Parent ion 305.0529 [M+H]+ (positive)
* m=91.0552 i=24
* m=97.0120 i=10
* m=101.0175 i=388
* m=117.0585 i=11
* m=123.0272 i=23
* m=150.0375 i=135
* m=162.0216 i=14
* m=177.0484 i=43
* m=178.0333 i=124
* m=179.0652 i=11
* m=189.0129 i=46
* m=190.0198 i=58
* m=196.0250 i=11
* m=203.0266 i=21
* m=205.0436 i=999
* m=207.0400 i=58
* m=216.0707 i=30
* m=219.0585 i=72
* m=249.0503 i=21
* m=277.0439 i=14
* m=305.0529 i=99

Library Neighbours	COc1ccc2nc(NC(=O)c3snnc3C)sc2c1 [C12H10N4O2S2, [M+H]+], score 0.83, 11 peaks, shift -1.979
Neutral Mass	304.0453
Formula	C13H12N4OS2
Fragments	205.0436 C10H9N2OS+, 190.0198 C9H6N2OS+, 189.0129 C9H5N2OS+, 150.0375 C8H8NS+, 101.0175 C3H5N2S+
Smiles	Cc1cc(C)cc2sc(NC(=O)c3snnc3C)nc12
Instrument	Bruker timsTOF Pro 2
Collision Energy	20/40/60 eV combined
Ccs	170.1
